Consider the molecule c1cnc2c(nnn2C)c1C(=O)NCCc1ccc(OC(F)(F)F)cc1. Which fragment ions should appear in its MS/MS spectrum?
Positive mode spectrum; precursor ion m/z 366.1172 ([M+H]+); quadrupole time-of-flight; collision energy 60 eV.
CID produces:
m/z 77.039   44% | 78.035   31% | 97.045   2% | 102.047   6% | 103.055   100% | 123.061   4% | 149.040   2% | 161.047   10% | 189.053   7%
